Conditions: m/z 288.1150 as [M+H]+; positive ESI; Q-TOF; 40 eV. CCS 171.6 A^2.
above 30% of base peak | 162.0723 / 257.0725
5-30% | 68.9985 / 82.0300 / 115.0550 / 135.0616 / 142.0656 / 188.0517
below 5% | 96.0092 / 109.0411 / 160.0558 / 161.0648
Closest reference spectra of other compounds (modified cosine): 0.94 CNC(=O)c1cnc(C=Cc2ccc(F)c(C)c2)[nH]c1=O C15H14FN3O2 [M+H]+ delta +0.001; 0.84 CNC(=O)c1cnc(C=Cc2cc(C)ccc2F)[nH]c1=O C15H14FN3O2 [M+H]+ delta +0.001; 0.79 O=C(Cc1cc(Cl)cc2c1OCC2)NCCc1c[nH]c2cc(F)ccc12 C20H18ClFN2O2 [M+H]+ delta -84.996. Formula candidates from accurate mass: C17H18ClNO (+0.1 ppm), C15H14FN3O2 (+2.5 ppm), C7H21N5O3S2 (-3.0 ppm), C8H22N3O4PS (+3.0 ppm), C12H18FN3O2S (-9.2 ppm); 29 CHNOPSFCl formulas within 10 ppm. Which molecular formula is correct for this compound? C15H14FN3O2. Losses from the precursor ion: CH5N (methylamine) to 257.0725. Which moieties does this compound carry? amide; benzene ring; pyrimidine; aryl fluoride. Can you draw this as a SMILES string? CNC(=O)c1cnc(C=Cc2ccc(C)c(F)c2)[nH]c1=O. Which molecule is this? 2-[2-(3-fluoro-4-methylphenyl)ethenyl]-N-methyl-6-oxo-1,6-dihydropyrimidine-5-carboxamide.
